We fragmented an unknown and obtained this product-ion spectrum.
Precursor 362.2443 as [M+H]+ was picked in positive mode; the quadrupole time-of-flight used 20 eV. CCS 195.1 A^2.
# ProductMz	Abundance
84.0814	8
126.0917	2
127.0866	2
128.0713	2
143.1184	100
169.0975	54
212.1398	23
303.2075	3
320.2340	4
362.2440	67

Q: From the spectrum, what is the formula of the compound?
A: C20H31N3O3
Q: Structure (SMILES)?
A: CC(=O)NC1CCCN(C(=O)NCCOc2cccc(C(C)(C)C)c2)C1
